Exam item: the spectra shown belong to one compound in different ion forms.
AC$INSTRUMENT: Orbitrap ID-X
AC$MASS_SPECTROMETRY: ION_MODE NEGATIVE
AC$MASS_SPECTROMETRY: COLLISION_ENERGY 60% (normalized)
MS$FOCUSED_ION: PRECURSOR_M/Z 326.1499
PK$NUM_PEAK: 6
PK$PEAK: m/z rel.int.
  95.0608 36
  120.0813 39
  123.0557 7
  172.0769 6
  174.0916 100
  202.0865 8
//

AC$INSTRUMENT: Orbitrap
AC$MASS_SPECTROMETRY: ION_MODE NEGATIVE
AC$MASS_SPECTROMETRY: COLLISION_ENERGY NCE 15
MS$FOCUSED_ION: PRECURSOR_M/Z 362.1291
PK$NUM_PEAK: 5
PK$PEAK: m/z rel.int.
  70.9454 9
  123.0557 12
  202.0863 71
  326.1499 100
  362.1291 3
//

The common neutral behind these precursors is 327.1572 from 326.1499 as [M-H]-; 327.1597 from 362.1291 as [M+Cl]-.
FORMULA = C18H21N3O3
FRAGMENTS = from the [M+Cl]- precursor, 326.1499 C18H20N3O3-
SMILES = CC(=NNC(=O)CCC(=O)Nc1ccc(C)c(C)c1)c1ccco1
